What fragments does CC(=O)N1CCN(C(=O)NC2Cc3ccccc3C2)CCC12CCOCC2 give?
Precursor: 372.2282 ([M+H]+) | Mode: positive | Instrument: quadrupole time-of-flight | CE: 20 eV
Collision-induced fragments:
86.0610 13 C4H8NO+
103.0873 17
115.0872 20 C5H11N2O+
134.0969 3 C9H12N+
171.1498 11 C9H19N2O+
196.1341 5 C11H18NO2+
213.1603 100 C11H21N2O2+
262.1556 9 C14H20N3O2+
312.2080 5 C19H26N3O+
330.2181 3 C19H28N3O2+
372.2285 29 C21H30N3O3+
